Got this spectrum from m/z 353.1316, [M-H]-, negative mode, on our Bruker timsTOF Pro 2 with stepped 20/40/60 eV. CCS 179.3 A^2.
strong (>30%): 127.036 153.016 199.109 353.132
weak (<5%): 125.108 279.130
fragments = 199.109 C9H15N2O3-, 153.016 C8H3F2O-, 127.036 C7H5F2-, 125.108 C7H13N2-
formula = C17H20F2N2O4
groups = carboxylic acid, amide, tertiary amine, benzene ring, piperazine, aryl fluoride
smiles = N1(C2(C(=O)O)CCOC2)CCN(C(=O)Cc2cccc(F)c2F)CC1
name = 3-{4-[2-(2,3-difluorophenyl)acetyl]piperazin-1-yl}oxolane-3-carboxylic acid
